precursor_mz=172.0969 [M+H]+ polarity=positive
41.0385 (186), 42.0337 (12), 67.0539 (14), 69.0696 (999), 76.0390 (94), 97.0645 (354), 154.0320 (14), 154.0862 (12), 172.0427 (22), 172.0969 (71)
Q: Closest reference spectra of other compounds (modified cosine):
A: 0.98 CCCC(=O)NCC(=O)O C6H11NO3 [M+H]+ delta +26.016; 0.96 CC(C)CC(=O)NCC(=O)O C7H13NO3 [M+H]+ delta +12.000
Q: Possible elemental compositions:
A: C8H13NO3 (+0.5 ppm)
Q: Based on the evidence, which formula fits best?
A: C8H13NO3
Q: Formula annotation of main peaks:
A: 97.0645 C6H9O+, 76.0390 C2H6NO2+, 69.0696 C5H9+, 41.0385 C3H5+
Q: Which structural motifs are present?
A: carboxylic acid; amide
Q: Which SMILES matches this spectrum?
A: O=C(O)CNC(=O)C1CCCC1
Q: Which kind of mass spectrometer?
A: Orbitrap ID-X, MSn scans merged into one pseudo-MS2
Q: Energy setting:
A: NCE 15/20/40/60 merged
